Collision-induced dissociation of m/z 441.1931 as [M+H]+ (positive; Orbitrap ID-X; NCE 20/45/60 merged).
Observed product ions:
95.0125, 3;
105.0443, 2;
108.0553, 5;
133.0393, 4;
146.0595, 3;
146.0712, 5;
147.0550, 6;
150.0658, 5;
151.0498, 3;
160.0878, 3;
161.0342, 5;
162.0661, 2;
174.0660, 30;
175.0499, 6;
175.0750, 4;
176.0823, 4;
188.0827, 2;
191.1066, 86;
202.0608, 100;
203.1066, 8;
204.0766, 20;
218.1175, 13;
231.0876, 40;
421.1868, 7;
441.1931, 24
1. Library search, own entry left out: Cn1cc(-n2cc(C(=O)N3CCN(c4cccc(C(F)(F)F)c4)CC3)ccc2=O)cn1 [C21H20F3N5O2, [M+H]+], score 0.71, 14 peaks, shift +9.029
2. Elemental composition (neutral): C23H25FN4O4
3. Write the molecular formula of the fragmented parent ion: C23H26FN4O4+
4. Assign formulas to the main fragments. 231.0876 C11H11N4O2+; 204.0766 C10H10N3O2+; 202.0608 C10H8N3O2+; 191.1066 C12H15O2+; 174.0660 C9H8N3O+
5. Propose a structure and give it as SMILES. COc1cc(OC)cc(C2(F)CCN(C(=O)c3ccc(=O)n(-c4cnn(C)c4)c3)CC2)c1
